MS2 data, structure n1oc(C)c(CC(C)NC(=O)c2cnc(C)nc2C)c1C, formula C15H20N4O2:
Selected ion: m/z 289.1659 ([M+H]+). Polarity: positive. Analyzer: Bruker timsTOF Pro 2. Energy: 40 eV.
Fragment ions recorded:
large [30-100%]:
107.0613; 135.0562
medium [5-30%]:
80.0505; 94.0296; 95.0740; 96.0817; 138.0919
small [0-5%]:
79.0546; 94.0660; 109.0764; 152.0824
